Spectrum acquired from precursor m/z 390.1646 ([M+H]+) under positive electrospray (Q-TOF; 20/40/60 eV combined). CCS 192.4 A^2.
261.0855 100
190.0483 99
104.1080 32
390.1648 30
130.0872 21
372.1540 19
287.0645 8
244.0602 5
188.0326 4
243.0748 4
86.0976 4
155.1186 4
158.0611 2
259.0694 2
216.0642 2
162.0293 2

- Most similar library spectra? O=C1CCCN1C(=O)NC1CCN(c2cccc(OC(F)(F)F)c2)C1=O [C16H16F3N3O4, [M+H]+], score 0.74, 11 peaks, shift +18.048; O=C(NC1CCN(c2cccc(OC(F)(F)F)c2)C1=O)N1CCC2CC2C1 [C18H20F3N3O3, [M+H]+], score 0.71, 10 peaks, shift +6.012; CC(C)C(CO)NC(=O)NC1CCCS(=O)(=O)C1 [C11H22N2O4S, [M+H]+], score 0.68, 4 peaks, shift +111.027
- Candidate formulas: C17H22F3N3O4 (+2.8 ppm), C21H25FNO3P (+4.4 ppm), C25H24ClNO (+6.9 ppm); 103 CHNOPSFCl formulas within 10 ppm
- Which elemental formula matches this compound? C17H22F3N3O4
- Assign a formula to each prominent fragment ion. 261.0855 C11H12F3N2O2+; 190.0483 C8H7F3NO+; 104.1080 C5H14NO+
- Any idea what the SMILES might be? CCC(CO)N(C)C(=O)NC1CCN(c2cccc(OC(F)(F)F)c2)C1=O
- Name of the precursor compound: 3-(1-hydroxybutan-2-yl)-3-methyl-1-{2-oxo-1-[3-(trifluoromethoxy)phenyl]pyrrolidin-3-yl}urea
